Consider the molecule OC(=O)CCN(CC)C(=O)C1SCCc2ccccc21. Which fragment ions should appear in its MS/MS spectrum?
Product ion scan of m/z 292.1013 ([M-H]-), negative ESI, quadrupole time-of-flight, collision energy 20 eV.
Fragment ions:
116.0712/1.00 C5H10NO2-
220.0801/0.34 C12H14NOS-
149.0425/0.24 C9H9S-
292.1004/0.17 C15H18NO3S-
